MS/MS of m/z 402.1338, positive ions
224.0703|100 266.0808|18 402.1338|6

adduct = [M+H]+
neutral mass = 401.1263
formula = C24H19NO5
precursor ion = C24H20NO5+
class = Benzenoids / Phenol esters
smiles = c1cccc2c1NC(=O)C2(c1ccc(OC(C)=O)cc1)c1ccc(OC(C)=O)cc1
name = Oxyphenisatin acetate
instrument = Orbitrap ID-X
collision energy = NCE 15
